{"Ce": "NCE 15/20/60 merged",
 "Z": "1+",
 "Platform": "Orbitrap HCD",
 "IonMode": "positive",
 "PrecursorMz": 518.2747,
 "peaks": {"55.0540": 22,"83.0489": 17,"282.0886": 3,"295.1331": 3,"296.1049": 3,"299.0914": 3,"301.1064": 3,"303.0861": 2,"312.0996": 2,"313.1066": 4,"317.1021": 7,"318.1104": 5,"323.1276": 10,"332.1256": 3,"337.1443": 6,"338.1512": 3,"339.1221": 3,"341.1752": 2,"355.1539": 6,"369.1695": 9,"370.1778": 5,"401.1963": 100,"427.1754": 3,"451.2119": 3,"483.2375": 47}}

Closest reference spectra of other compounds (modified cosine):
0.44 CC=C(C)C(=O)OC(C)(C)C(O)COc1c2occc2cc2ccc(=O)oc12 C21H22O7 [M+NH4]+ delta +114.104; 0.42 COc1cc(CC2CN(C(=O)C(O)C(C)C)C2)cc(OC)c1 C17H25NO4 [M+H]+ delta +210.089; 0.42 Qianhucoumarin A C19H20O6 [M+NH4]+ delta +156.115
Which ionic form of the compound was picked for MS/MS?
[M+NH4]+
Possible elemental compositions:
C26H38F2O5S (+0.1 ppm), C28H36O8 (-0.3 ppm), C21H34ClFN8O3 (-3.5 ppm), C24H35F3N4O2S (-4.8 ppm); 116 CHNOPSFCl formulas within 5 ppm
Determine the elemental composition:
C28H36O8
Molecule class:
Phenylpropanoids and polyketides > Tannins
npclassifier:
Shikimates and Phenylpropanoids > Lignans > Dibenzocyclooctadienes lignans
Q: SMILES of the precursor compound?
CC=C(C)C(=O)Oc1c(OC)c(OC)cc2c1-c1c(cc(OC)c(OC)c1OC)CC(C)(O)C(C)C2
Identify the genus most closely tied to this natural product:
Schisandra
